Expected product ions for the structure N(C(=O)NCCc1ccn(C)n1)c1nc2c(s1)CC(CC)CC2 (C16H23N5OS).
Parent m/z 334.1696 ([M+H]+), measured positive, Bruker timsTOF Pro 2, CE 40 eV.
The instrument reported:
No.          peak_mz      Abundance
1            109.0764     50
2            126.1029     17
3            138.9966     2
4            153.0120     7
5            183.0950     5
6            209.0750     100
7            211.0726     7
